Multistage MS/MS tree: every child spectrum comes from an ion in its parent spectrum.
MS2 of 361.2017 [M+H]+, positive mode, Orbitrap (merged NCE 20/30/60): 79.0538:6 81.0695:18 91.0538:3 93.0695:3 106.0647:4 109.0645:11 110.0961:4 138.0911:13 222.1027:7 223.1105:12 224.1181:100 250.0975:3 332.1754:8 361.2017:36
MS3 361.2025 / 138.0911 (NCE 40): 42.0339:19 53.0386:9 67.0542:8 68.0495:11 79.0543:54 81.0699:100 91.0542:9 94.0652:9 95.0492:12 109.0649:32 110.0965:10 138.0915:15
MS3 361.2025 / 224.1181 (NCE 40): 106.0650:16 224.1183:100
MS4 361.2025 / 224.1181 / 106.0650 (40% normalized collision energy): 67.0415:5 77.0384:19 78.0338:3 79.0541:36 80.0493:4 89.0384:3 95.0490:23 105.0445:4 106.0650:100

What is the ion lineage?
C22H25N4O+, minus C14H13N3 gives C8H12NO+
C22H25N4O+, minus C8H11NO gives C14H14N3+, minus C7H6N2 gives C7H8N+
{"formula": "C22H24N4O", "smiles": "Cc1cccn2cc(-c3ccc(NC(=O)C4CC45CCNCC5)cc3)nc12"}
